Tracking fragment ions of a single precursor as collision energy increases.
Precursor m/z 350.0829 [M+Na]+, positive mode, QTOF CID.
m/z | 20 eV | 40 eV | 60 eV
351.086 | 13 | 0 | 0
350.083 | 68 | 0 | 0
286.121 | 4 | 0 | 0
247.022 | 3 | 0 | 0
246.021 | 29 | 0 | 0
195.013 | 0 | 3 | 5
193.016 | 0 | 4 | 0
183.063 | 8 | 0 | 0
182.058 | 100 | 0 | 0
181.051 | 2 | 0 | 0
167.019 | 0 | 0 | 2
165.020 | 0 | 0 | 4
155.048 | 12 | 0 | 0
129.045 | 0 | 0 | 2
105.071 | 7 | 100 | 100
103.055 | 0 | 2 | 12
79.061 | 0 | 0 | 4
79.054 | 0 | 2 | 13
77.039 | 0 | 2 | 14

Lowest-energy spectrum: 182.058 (C10H9NNaO+) on top. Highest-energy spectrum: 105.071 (C8H9+) on top.
- Determine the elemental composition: C18H17NO3S
- Inferred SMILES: CC(c1ccccc1)S(=O)(=O)Cc1cc(-c2ccccc2)on1
